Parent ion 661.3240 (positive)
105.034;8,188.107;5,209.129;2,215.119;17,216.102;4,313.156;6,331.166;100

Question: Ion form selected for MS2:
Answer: [2M+H]+
Question: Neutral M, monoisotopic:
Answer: 330.1580
Question: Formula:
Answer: C18H22N2O4
Question: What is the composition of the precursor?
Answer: C36H45N4O8+
Question: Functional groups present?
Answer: carboxylic acid; amide; benzene ring; piperidine
Question: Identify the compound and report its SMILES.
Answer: O=C(NCC1(C(=O)O)CC1)C1CCN(C(=O)c2ccccc2)CC1
Question: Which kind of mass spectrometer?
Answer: Bruker timsTOF Pro 2
Question: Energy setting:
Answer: stepped 20/40/60 eV
Question: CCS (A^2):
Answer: 258.2
